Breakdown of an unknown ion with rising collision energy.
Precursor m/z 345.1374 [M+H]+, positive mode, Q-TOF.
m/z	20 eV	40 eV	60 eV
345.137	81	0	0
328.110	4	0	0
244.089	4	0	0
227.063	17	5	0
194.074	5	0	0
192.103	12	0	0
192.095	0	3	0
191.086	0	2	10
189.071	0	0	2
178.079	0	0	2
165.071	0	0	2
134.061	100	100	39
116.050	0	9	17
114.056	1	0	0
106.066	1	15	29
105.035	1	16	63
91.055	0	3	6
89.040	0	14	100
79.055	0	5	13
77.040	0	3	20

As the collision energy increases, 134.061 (C8H8NO+) gives way to 89.040 (C7H5+) as the dominant ion.
Question: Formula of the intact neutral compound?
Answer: C19H21ClN2O2
Question: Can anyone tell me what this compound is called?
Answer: 1-{4-[2-(2-chlorophenyl)-5-methylmorpholine-4-carbonyl]phenyl}methanamine
Question: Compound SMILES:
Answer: CC1COC(c2ccccc2Cl)CN1C(=O)c1ccc(CN)cc1
